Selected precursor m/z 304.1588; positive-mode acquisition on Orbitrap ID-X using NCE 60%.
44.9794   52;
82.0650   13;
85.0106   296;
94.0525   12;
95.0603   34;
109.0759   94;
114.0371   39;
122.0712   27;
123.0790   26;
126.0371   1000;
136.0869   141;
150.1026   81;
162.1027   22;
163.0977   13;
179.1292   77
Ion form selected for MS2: [M+H]+. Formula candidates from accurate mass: C15H21N5S (-0.8 ppm), C9H20F3N5O3 (-1.0 ppm), C16H27Cl2N (-1.8 ppm), C14H25NO4S (+3.6 ppm); 11 CHNOPSFCl formulas within 5 ppm. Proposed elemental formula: C15H21N5S. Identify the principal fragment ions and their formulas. 150.1026 C8H12N3+, 136.0869 C7H10N3+, 126.0371 C6H8NS+. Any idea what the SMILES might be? Cc1nc(C)c(CN2CCN(c3ncncc3C)CC2)s1.
